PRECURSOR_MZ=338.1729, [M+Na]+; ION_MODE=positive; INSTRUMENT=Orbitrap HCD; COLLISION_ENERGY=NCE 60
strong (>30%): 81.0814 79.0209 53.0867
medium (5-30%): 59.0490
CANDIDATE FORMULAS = C19H25NO3 (+0.7 ppm), C17H27F2NS (+1.4 ppm), C13H26N5O2P (+4.0 ppm); 11 CHNOPSFCl formulas within 5 ppm
FORMULA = C19H25NO3
NP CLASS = Alkaloids / Lysine alkaloids / Piperidine alkaloids
SMILES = O=C(CCCCC=Cc1ccc2c(c1)OCO2)N1CCCCC1
NAME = (E)-Piperolein A
